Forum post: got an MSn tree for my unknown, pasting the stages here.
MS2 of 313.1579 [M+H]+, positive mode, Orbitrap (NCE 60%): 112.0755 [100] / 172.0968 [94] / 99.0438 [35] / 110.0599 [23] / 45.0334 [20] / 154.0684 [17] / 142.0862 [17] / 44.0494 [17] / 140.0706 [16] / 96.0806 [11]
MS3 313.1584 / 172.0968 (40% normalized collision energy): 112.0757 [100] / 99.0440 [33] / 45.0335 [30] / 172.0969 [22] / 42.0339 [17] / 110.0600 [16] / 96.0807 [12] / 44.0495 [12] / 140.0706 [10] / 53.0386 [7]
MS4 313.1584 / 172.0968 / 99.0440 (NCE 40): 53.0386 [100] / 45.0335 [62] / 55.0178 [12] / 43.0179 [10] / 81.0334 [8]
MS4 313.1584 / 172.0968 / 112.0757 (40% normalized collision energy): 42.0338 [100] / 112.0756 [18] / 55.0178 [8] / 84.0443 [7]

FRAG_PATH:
C15H25N2O3S+, minus C7H11NS gives C8H14NO3+, minus C3H7NO gives C5H7O2+
C15H25N2O3S+, minus C7H11NS gives C8H14NO3+, minus C2H4O2 gives C6H10NO+
formula: C15H24N2O3S
smiles: C1CC(OC)(C(=O)O)CCN1Cc1nc(C(C)(C)C)cs1
